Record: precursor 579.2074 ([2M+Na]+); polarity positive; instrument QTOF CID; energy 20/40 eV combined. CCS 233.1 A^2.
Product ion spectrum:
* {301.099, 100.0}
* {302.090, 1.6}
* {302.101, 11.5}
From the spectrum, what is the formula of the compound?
C14H18N2O2S
